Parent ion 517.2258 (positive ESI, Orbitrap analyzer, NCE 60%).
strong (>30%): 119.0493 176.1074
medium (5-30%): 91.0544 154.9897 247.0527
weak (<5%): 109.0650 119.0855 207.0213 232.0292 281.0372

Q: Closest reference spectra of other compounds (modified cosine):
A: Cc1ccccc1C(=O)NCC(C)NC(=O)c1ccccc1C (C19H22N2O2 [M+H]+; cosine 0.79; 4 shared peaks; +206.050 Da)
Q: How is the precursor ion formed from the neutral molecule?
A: [M+H]+
Q: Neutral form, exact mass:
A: 516.2180
Q: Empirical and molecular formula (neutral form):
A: C31H33ClN2O3
Q: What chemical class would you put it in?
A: Phenylpropanoids and polyketides > Homoisoflavonoids > Homoisoflavones
Q: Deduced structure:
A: Cc1ccc(C(=O)N(CCCN)C(c2oc3cc(Cl)ccc3c(=O)c2Cc2ccccc2)C(C)C)cc1
